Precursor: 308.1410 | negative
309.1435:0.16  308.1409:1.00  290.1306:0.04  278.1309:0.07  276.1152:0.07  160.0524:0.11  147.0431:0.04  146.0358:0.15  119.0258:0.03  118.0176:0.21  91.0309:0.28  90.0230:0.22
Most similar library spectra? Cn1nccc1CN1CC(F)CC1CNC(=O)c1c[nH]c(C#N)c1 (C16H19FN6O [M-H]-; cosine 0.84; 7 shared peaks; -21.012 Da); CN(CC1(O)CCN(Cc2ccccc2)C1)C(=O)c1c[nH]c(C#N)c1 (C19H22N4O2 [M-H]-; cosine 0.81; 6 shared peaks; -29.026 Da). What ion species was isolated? [M-H]-. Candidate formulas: C18H19N3O2 (+1.8 ppm), C10H20F5N3O2 (+2.3 ppm), C12H21F2N3O4 (-5.6 ppm), C11H24N3O5P (+9.4 ppm); 27 CHNOPSFCl formulas within 10 ppm. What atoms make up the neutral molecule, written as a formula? C18H19N3O2. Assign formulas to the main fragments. 290.1306 C18H16N3O-; 278.1309 C17H16N3O-; 276.1152 C17H14N3O-; 160.0524 C8H6N3O-; 146.0358 C7H4N3O-; 118.0176 C6H2N2O-; 91.0309 C5H3N2-; 90.0230 C5H2N2-. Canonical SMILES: N#Cc1cc(C(=O)N2CCC(c3ccccc3)C(CO)C2)c[nH]1. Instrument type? Bruker timsTOF Pro 2. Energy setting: 40 eV. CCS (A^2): 178.4.
